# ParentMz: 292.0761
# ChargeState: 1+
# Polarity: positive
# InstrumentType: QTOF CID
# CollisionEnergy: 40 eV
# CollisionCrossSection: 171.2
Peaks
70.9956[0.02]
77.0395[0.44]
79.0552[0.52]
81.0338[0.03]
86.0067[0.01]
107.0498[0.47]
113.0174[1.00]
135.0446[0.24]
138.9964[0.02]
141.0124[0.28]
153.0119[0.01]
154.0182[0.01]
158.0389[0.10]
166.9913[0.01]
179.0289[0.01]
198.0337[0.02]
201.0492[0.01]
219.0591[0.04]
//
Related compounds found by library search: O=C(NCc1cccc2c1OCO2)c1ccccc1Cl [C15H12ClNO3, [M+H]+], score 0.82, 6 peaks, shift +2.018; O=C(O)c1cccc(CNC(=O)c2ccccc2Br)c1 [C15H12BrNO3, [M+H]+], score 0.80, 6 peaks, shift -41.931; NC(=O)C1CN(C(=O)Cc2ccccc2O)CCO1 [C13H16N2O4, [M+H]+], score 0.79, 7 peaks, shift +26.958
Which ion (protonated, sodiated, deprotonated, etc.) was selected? [M+H]+
Formula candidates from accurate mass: C13H10F5NO (+2.0 ppm), C10H11F6NO2 (-2.0 ppm), C18H10FNO2 (-2.5 ppm), C13H13N3O3S (+3.6 ppm); 52 CHNOPSFCl formulas within 10 ppm
Formula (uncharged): C13H13N3O3S
Precursor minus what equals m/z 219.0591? C2H3NO2
Write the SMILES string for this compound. NC(=O)Cc1csc(NC(=O)C2CC2c2ccco2)n1
Which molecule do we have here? N-[4-(carbamoylmethyl)-1,3-thiazol-2-yl]-2-(furan-2-yl)cyclopropane-1-carboxamide
